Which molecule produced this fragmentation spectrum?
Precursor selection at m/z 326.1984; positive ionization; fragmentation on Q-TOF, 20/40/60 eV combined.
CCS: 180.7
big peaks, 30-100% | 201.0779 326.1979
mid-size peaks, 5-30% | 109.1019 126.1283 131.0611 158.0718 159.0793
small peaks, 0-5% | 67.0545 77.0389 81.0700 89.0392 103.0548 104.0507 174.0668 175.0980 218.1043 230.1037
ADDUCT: [M+H]+
FORMULA: C18H23N5O
SMILES: C(NC(=O)NCc1cccc(-n2cncn2)c1)C(C1CC1)C1CC1
NAME: 3-(2,2-dicyclopropylethyl)-1-{[3-(1H-1,2,4-triazol-1-yl)phenyl]methyl}urea
